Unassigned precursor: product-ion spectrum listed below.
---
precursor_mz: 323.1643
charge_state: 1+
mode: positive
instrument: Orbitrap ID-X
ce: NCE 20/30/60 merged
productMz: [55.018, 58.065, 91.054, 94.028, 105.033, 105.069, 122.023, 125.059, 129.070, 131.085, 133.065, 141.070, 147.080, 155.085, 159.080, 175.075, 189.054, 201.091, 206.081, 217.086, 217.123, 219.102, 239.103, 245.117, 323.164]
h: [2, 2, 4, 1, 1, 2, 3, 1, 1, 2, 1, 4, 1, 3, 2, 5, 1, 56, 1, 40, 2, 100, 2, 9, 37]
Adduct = [M+H]+
Neutral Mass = 322.1569
Precursor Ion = C21H23O3+
Fragments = 219.102 C13H15O3+; 217.086 C13H13O3+; 201.091 C13H13O2+
Diagnostic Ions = 91.054 = benzyl/tropylium
Formula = C21H22O3
Rdbe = 11
Groups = ketone; benzene ring
Smiles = O=C1CCCC2=C1C(CCc1ccccc1)C1=C(CCCC1=O)O2
